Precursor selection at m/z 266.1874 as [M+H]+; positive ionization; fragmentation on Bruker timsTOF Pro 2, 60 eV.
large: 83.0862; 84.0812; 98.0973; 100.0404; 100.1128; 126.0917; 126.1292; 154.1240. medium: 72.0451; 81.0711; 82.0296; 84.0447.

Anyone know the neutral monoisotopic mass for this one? 265.1790. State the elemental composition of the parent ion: C14H24N3O2+. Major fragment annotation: 100.1128 C6H14N+, 98.0973 C6H12N+, 83.0862 C6H11+. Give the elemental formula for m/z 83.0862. C6H11+. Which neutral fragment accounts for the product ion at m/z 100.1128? C8H10N2O2. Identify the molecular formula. C14H23N3O2. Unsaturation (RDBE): 5. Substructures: amide; pyrrolidine. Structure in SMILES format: CC(C)c1noc(CCC(=O)N2CCC(C)(C)C2)n1.
